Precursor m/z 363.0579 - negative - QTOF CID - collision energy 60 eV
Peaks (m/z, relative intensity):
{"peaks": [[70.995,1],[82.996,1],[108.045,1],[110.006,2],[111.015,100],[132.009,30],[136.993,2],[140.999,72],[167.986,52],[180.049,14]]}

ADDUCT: [M-H]-
FORMULA: C17H17ClN2O3S
GROUPS: amide; methoxy; benzene ring; thiophene; aryl chloride
SMILES: COc1ccc(Cl)cc1NC(=O)c1sc(NC(=O)C2CC2)cc1C
